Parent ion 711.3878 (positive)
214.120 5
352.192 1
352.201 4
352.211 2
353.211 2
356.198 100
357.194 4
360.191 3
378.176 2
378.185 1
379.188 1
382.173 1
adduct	[2M+H]+
formula	C20H25N3O3
smiles	Cc1cccc(C(=O)N2CCCCC2c2nnc(C3CCOCC3)o2)c1
instrument	Bruker timsTOF Pro 2
collision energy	20 eV
ccs	277.2
